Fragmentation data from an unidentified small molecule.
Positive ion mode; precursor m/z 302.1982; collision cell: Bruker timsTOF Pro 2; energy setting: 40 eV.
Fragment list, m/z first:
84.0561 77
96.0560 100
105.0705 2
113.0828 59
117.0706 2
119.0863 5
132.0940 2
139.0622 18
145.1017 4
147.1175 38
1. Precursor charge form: [M+H]+
2. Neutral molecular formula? C16H23N5O
3. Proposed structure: Cc1cc(C)c(CCNC(=O)NCc2ncnn2C)c(C)c1
4. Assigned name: 3-[(1-methyl-1H-1,2,4-triazol-5-yl)methyl]-1-[2-(2,4,6-trimethylphenyl)ethyl]urea
